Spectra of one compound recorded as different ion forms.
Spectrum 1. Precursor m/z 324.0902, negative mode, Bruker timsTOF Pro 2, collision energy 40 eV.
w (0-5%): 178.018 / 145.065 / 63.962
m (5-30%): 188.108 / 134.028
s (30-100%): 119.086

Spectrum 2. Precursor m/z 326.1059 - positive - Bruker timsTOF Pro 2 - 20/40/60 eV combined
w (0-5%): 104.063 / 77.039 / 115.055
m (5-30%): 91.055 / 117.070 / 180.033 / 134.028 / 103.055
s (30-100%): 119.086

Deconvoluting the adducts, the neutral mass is 325.0975 from 324.0902 as [M-H]-; 325.0986 from 326.1059 as [M+H]+.
- Molecular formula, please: C15H19NO5S
- Peak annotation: from the [M-H]- precursor, 188.108 C12H14NO-; 178.018 C5H8NO4S-; 134.028 C4H8NO2S-; 119.086 C9H11-
- Structure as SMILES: CCc1ccccc1CC(=O)N1CCS(=O)(=O)CC1C(=O)O
- Compound: 4-[2-(2-ethylphenyl)acetyl]-1,1-dioxo-1lambda6-thiomorpholine-3-carboxylic acid
